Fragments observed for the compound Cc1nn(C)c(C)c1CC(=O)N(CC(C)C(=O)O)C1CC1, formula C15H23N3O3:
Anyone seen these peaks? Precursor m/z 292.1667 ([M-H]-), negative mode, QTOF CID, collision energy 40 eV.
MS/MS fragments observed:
m/z 142.087[1.00] <C7H12NO2-> / 73.030[0.22] <C3H5O2-> / 114.056[0.14] <C5H8NO2->
CCS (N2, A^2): 173.6
